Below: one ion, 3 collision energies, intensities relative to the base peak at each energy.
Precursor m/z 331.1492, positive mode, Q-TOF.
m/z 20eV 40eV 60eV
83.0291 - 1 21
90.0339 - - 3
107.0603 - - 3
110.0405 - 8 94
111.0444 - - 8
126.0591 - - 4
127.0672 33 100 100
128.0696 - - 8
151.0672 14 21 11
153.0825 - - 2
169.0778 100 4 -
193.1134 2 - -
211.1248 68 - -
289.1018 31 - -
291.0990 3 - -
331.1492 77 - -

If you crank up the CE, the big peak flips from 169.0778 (C8H10FN2O+) to 127.0672 (C6H8FN2+).
1. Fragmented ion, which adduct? [M+H]+
2. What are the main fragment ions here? 289.1018 C12H18FN2O3S+; 211.1248 C11H16FN2O+; 169.0778 C8H10FN2O+; 151.0672 C8H8FN2+; 127.0672 C6H8FN2+; 110.0405 C6H5FN+
3. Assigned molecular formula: C15H23FN2O3S
4. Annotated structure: CC(C)Nc1cc(F)ccc1NC(=O)CS(=O)(=O)C(C)(C)C
